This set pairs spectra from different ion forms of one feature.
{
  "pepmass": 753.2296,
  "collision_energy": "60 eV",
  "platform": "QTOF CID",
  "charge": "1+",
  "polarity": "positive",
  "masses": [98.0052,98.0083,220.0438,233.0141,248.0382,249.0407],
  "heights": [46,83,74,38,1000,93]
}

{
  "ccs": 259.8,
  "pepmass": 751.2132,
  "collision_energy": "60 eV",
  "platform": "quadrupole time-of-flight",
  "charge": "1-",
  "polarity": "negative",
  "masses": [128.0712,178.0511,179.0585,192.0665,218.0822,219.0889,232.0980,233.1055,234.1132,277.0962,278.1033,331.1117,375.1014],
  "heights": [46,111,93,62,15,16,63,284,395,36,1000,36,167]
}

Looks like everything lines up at 376.1112 from 753.2296 as [2M+H]+; 376.1102 from 751.2132 as [2M-H]- neutral.
Elemental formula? C18H20N2O5S
What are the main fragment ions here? from the [2M-H]- precursor, 278.1033 C14H16NO5-; 234.1132 C13H16NO3-; 232.0980 C13H14NO3-; 192.0665 C10H10NO3-; 178.0511 C9H8NO3-
Deduced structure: COc1cc(C(=O)N2CCCC(C(=O)O)C2)ccc1OCc1cscn1
Chemical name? 1-{3-methoxy-4-[(1,3-thiazol-4-yl)methoxy]benzoyl}piperidine-3-carboxylic acid
